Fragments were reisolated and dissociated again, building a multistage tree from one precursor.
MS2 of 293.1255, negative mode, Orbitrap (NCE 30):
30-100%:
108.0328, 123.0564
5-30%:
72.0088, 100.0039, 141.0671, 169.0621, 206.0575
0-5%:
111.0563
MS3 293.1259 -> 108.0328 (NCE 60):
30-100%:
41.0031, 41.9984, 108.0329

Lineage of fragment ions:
C13H17N4O4- -(C8H13N2O3)-> C5H4N2O-
- Fragmented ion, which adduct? [M-H]-
- Molecular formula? C13H18N4O4
- Top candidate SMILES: O1CCN(C(=O)CNC(=O)Nc2ccc(OC)nc2)CC1
